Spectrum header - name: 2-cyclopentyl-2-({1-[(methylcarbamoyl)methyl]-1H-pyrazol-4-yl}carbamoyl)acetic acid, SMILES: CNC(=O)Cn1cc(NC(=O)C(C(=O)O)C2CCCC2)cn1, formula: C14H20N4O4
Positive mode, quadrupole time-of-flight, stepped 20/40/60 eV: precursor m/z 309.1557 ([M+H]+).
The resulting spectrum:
# above 30% of base peak
96.0564, 155.0932, 164.0461, 192.0407, 223.0832, 309.1561
# 5-30%
122.0358, 146.0360, 153.0777, 181.0723, 247.1577, 265.1668
CCS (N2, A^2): 179.3
